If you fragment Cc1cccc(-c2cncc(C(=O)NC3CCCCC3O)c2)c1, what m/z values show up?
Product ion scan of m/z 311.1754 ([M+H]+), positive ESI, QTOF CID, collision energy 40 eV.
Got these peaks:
MZ=96.081|INT=4 C6H10N+
MZ=128.062|INT=3
MZ=155.073|INT=5 C11H9N+
MZ=167.073|INT=6 C12H9N+
MZ=168.081|INT=49 C12H10N+
MZ=169.089|INT=25 C12H11N+
MZ=170.097|INT=44 C12H12N+
MZ=196.076|INT=27 C13H10NO+
MZ=198.092|INT=85 C13H12NO+
MZ=213.103|INT=100 C13H13N2O+
MZ=224.094|INT=10 C14H12N2O+
MZ=225.102|INT=17 C14H13N2O+
MZ=293.166|INT=44 C19H21N2O+
MZ=311.176|INT=25 C19H23N2O2+
CCS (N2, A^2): 186.8
